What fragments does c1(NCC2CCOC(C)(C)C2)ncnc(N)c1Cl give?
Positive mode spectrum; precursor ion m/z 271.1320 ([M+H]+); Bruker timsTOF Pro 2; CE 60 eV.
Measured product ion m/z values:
#1 118.017 | 1000
#2 145.028 | 626
#3 100.991 | 555
#4 157.028 | 153
#5 95.048 | 93
#6 129.009 | 62
#7 128.002 | 42
#8 160.075 | 39
#9 119.014 | 32
#10 145.089 | 27
#11 81.071 | 25
